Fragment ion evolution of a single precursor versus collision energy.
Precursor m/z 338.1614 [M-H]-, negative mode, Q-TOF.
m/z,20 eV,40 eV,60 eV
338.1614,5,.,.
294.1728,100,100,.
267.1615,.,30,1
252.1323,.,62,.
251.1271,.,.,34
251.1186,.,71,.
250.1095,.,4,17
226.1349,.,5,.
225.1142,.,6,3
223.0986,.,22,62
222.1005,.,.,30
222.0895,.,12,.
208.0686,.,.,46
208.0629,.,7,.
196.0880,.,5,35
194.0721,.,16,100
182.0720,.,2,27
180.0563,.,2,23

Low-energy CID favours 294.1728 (C17H20N5-), whereas high-energy CID favours 194.0721 (C12H8N3-).
fragments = 294.1728 C17H20N5-, 250.1095 C14H12N5-, 196.0880 C12H10N3-, 194.0721 C12H8N3-, 182.0720 C11H8N3-, 180.0563 C11H6N3-
formula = C18H21N5O2
smiles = CCCn1nccc1C=Cc1cc(C(=O)O)c2cnn(C(C)C)c2n1
name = 1-(propan-2-yl)-6-[2-(1-propyl-1H-pyrazol-5-yl)ethenyl]-1H-pyrazolo[3,4-b]pyridine-4-carboxylic acid
